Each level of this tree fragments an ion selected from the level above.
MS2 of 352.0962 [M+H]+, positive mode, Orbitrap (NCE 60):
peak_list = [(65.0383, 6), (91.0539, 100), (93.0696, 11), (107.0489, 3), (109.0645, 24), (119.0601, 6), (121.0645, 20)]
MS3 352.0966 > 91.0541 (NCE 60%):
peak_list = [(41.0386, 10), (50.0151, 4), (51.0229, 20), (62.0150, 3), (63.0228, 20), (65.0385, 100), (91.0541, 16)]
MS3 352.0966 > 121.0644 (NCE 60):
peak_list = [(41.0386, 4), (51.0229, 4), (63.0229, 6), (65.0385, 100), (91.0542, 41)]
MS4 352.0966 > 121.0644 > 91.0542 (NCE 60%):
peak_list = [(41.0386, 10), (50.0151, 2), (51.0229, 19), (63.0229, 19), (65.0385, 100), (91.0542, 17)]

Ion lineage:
C15H18N3O5S+ -(C8H11N3O5S)-> C7H7+
C15H18N3O5S+ -(C7H9N3O4S)-> C8H9O+ -(CH2O)-> C7H7+
Which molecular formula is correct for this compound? C15H17N3O5S. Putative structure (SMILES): OC(=O)c1cn[nH]c1S(=O)(=O)N(Cc1ccccc1OC)C1CC1.
